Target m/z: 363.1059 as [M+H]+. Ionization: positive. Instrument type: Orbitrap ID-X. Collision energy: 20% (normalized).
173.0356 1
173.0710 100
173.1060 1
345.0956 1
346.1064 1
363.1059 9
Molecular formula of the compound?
C17H13F3N4O2
Which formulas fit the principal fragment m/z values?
173.0710 C10H9N2O+
Double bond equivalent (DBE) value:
12
Structure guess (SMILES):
O=C(NCCc1nnc(-c2ccccc2)o1)c1ccnc(C(F)(F)F)c1
